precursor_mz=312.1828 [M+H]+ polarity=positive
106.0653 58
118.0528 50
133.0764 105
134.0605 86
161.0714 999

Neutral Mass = 311.1746
Formula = C17H21N5O
Precursor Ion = C17H22N5O+
Fragments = 161.0714 C9H9N2O+, 133.0764 C8H9N2+, 106.0653 C7H8N+
Smiles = O=C(c1ccc(NC2CC2)nc1)N1CCC(n2ccnc2)CC1
Name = N-cyclopropyl-5-[4-(1H-imidazol-1-yl)piperidine-1-carbonyl]pyridin-2-amine
Instrument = Bruker timsTOF Pro 2
Collision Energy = 40 eV
Ccs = 185.1
